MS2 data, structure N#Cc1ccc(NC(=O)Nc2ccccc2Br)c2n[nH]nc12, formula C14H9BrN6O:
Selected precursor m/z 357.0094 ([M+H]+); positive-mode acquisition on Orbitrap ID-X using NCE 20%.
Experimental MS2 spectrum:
- tall [over 30%]: 171.9759
- medium [5 to 30%]: 186.0414
- short [up to 5%]: 93.0574 357.0094
